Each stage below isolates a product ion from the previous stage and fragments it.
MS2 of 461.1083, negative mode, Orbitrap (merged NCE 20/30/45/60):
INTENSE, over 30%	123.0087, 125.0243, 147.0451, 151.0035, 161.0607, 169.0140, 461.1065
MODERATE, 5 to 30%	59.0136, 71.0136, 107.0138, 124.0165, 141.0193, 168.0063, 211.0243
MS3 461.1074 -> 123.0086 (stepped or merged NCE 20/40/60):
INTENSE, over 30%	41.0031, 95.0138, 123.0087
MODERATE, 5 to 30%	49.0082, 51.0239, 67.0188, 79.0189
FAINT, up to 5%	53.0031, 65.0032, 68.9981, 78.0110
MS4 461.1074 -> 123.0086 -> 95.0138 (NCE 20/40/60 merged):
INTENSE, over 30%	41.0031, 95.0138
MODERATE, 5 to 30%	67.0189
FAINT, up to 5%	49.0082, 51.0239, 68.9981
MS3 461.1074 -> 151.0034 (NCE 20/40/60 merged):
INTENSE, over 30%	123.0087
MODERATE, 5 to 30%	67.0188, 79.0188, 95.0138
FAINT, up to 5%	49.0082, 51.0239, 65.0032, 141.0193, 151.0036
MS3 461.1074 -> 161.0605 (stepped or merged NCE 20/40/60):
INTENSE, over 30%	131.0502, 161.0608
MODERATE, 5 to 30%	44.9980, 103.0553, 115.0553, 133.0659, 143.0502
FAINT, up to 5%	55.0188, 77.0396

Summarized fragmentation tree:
C22H21O11- -(C16H18O8)-> C6H3O3- -(CO)-> C5H3O2-
C22H21O11- -(C15H18O7)-> C7H3O4-
C22H21O11- -(C12H12O9)-> C10H9O2-
Q: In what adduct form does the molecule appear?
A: [M-H]-
Q: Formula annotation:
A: C22H22O11
Q: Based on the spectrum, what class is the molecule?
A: Phenylpropanoids and polyketides / Tannins
Q: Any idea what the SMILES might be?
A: O=C(C=Cc1ccccc1)OCC1OC(OC(=O)c2cc(O)c(O)c(O)c2)C(O)C(O)C1O
Q: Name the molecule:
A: 1-O-Galloyl-6-O-cinnamoylglucose
